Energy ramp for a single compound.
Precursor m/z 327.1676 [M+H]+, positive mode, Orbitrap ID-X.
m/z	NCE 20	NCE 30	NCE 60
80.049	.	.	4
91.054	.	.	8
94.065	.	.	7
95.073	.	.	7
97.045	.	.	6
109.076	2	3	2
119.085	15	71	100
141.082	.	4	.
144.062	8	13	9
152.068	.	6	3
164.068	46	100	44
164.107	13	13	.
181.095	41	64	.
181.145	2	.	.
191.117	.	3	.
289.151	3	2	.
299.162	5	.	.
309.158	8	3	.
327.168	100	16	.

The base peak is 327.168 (C17H22F3N2O+) when the collision energy is low and 119.085 (C9H11+) when it is high.
Q: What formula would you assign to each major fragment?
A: 181.095 C7H12F3N2+; 164.107 C10H14NO+; 164.068 C7H9F3N+; 144.062 C7H8F2N+; 119.085 C9H11+
Q: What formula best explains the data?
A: C17H21F3N2O
Q: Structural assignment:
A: CCc1cccc(CC(=O)NCC23CNCC2(C(F)(F)F)C3)c1
Q: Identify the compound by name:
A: rac-2-(3-ethylphenyl)-N-{[(1R,5S)-5-(trifluoromethyl)-3-azabicyclo[3.1.0]hexan-1-yl]methyl}acetamide
